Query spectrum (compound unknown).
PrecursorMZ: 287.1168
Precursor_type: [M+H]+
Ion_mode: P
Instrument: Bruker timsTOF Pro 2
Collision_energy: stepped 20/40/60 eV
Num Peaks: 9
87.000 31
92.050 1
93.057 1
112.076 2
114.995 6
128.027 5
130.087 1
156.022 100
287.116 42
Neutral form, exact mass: 286.1084. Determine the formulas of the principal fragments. 156.022 C7H7ClNO+; 128.027 C6H7ClN+. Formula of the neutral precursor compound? C13H19ClN2O3. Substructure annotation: alcohol; methoxy; tertiary amine; pyridine; pyrrolidine; aryl chloride. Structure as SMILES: COc1ncc(CN2CC(CO)C(CO)C2)cc1Cl.
